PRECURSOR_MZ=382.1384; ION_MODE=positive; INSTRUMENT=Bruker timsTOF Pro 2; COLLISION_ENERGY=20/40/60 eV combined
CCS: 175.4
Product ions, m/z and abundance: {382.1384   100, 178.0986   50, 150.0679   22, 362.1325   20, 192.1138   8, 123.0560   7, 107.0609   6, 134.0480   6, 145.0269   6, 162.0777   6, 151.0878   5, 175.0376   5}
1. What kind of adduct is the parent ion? [M+H]+
2. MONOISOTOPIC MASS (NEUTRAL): 381.1300
3. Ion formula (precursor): C18H19F3N3O3+
4. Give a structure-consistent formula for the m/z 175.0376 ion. C8H6F3O+
5. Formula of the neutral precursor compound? C18H18F3N3O3
6. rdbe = 10
7. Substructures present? amide; benzene ring; pyrimidine; trifluoromethyl
8. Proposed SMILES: CCn1cnc2c(c1=O)CCN(C(=O)COc1cccc(C(F)(F)F)c1)C2
9. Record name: 3-ethyl-7-{2-[3-(trifluoromethyl)phenoxy]acetyl}-3H,4H,5H,6H,7H,8H-pyrido[3,4-d]pyrimidin-4-one
